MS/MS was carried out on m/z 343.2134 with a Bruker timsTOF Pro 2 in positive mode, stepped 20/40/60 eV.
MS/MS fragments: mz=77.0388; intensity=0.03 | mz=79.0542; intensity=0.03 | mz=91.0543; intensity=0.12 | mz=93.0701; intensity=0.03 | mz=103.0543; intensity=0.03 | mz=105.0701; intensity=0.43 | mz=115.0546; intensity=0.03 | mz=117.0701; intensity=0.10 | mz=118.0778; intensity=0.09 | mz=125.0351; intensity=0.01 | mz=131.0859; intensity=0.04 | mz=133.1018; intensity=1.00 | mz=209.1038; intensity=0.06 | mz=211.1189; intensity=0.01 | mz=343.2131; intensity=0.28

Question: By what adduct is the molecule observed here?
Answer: [M+H]+
Question: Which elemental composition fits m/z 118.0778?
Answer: C9H10+
Question: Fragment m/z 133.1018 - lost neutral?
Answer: C9H14N4O2
Question: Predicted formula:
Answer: C19H26N4O2
Question: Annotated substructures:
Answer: amide, tertiary amine, benzene ring, piperazine, pyrazole
Question: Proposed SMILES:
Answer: Cc1n[nH]c(C(=O)N2CCN(Cc3ccc(C(C)C)cc3)CC2)c1O
